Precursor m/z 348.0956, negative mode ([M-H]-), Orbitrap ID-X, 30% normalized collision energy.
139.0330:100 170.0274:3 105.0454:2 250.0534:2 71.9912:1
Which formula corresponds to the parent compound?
C15H19N5OS2
Fragment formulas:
139.0330 C6H7N2S-
Can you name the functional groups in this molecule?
urea, piperidine, thiazole
Suggested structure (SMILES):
O=C(Nc1nc(C2CC2)cs1)NC1CCN(c2nccs2)CC1
